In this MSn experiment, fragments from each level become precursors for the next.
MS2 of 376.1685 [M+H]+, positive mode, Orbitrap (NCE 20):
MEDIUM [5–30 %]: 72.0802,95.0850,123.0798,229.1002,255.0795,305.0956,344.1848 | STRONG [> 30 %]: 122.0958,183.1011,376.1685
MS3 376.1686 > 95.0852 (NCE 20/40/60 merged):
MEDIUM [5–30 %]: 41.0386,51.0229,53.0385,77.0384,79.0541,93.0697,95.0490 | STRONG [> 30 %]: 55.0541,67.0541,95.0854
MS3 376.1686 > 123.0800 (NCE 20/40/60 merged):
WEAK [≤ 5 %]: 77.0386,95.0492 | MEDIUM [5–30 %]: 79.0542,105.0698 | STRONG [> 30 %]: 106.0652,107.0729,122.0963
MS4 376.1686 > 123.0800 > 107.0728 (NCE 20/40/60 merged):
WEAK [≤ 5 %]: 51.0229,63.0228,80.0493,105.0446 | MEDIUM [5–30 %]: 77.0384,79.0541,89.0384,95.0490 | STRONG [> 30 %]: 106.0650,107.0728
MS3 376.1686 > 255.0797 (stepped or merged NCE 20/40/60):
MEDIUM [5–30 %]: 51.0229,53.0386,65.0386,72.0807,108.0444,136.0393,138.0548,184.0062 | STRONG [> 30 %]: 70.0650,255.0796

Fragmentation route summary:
C19H26N3O3S+ -(C8H11N)-> C11H15N2O3S+
Formula: C19H25N3O3S
Name: N-(2,3-DIMETHYLPHENYL)-3,5-DIMETHYL-4-(PYRROLIDINE-1-SULFONYL)-1H-PYRROLE-2-CARBOXAMIDE
Smiles: c1cc(C)c(C)c(NC(=O)c2[nH]c(C)c(S(=O)(=O)N3CCCC3)c2C)c1
